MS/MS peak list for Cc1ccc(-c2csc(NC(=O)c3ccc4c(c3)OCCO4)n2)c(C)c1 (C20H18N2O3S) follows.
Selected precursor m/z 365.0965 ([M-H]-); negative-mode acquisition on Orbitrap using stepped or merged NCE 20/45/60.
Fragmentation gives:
365.095 : 1000 = C20H17N2O3S-
188.053 : 465 = C11H10NS-
329.053 : 428
203.045 : 302
337.064 : 130 = C18H13N2O3S-
175.014 : 109
148.022 : 81
107.013 : 52 = C6H3O2-
202.056 : 52
69.034 : 45
97.029 : 33
81.034 : 31 = C5H5O-
154.065 : 30
216.023 : 26
41.998 : 22 = CNO-
335.085 : 20 = C19H15N2O2S-
